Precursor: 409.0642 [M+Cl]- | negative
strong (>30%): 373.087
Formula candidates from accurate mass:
C18H16ClFN4O2 (+0.6 ppm), C17H16FN4O3P (+1.1 ppm), C18H15F5O3 (+1.8 ppm), C15H20Cl2F4N2 (+2.2 ppm); 75 CHNOPSFCl formulas within 5 ppm
Determine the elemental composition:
C18H16ClFN4O2
Which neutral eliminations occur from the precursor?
ClH (hydrogen chloride) to 373.087
Enter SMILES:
Nc1cc2c(Nc3ccc(F)c(Cl)c3)ncnc2cc1OC1CCOC1
Which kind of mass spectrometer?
Orbitrap ID-X
CE:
NCE 20%
